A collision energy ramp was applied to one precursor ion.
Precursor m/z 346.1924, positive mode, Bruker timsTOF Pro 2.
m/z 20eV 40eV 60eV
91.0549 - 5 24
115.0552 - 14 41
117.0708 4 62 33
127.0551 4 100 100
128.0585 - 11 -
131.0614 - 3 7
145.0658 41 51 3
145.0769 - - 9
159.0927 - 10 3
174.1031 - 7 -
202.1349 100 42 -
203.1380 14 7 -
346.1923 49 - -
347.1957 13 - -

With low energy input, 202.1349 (C12H16N3+) is the prominent product ion; with high energy input, 127.0551 (C10H7+) is.
Q: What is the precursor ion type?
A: [M+H]+
Q: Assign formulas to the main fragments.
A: 202.1349 C12H16N3+, 145.0658 C10H9O+, 127.0551 C10H7+, 117.0708 C9H9+, 115.0552 C9H7+, 91.0549 C7H7+
Q: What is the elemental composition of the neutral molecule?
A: C22H23N3O
Q: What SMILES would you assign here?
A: N#Cc1ccccc1N1CCCN(C(=O)C2CC2c2ccccc2)CC1
